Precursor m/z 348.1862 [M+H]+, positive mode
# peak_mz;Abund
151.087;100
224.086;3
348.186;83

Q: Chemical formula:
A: C17H25N5OS
Q: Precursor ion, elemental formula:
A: C17H26N5OS+
Q: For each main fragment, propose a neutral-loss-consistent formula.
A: 224.086 C10H14N3OS+; 151.087 C8H11N2O+
Q: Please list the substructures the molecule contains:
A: amide, pyrazole, thiazole
Q: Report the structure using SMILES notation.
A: CCCc1c(C(=O)N2CCCN(c3nc(C)cs3)CC2)cnn1C
Q: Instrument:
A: Bruker timsTOF Pro 2
Q: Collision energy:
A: 20 eV
